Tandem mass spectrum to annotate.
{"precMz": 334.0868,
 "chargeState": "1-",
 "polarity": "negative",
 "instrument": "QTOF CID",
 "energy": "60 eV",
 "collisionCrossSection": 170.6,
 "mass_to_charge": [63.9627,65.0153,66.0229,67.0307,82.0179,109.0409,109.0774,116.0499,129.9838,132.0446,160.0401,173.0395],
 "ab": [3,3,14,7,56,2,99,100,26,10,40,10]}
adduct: [M-H]-
formula: C15H17N3O4S
smiles: n1cn(C(C)C)cc1S(=O)(=O)N1CCc2c(C(=O)O)cccc21
